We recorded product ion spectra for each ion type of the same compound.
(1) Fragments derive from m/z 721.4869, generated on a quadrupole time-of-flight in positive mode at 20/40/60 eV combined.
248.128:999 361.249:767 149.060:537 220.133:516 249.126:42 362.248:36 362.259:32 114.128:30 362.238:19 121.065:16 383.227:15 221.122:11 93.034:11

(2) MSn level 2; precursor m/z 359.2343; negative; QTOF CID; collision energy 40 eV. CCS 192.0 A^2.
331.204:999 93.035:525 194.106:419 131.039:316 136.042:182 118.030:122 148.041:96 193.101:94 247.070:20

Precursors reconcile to 360.2398 from 721.4869 as [2M+H]+, 360.2416 from 359.2343 as [M-H]-.
Formula	C21H32N2O3
Fragments	from the [M-H]- precursor, 331.204 C19H27N2O3-, 194.106 C10H14N2O2-, 136.042 C7H6NO2-, 131.039 C8H5NO-, 93.035 C6H5O-
Smiles	CCOc1ccccc1C(=O)NC(C(=O)NC1CCCCCC1)C(C)C
Name	(2S)-N-cycloheptyl-2-[(2-ethoxyphenyl)formamido]-3-methylbutanamide
